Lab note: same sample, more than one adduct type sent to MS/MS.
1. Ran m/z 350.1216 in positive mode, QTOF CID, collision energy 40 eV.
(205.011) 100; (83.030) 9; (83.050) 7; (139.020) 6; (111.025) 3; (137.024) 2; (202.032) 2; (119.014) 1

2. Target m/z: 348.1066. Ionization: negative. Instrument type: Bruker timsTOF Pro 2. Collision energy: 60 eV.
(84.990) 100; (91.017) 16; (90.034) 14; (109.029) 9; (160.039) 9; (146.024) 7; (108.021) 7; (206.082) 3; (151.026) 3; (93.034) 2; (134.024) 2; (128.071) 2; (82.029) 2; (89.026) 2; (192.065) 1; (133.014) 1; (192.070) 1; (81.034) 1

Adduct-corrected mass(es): 349.1143 from 350.1216 as [M+H]+, 349.1139 from 348.1066 as [M-H]-.
1. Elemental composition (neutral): C15H18F3NO5
2. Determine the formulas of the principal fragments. from the [M-H]- precursor, 160.039 C7H5F3N-; 109.029 C6H5O2-; 91.017 C6H3O-; 90.034 C6H4N-; 84.990 CF3O-
3. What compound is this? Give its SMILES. CCOC(=O)C(C)C(C)NC(=O)c1cccc(O)c1OC(F)(F)F
